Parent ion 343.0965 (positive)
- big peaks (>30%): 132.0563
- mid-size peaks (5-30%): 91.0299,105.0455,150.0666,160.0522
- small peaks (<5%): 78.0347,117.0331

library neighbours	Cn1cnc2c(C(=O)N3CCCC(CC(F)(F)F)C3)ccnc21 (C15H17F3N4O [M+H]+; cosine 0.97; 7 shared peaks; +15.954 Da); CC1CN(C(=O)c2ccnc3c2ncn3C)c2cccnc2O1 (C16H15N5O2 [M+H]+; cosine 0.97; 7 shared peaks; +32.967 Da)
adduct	[M+H]+
formula	C17H15ClN4O2
fragments	132.0563 C7H6N3+
smiles	CC1CN(C(=O)c2ccnc3c2ncn3C)c2cccc(Cl)c2O1
instrument	Bruker timsTOF Pro 2
collision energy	60 eV
ccs	179.1
